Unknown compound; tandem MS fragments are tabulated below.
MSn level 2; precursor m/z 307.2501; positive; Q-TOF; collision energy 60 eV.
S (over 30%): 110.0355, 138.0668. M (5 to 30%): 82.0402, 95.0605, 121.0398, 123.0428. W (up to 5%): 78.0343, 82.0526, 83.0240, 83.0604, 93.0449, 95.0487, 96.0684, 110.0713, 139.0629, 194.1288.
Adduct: [M+H]+
Formula: C17H30N4O
Smiles: CCc1c(NC(=O)N2CC(C)(C)C2(C)C)cnn1CC(C)C
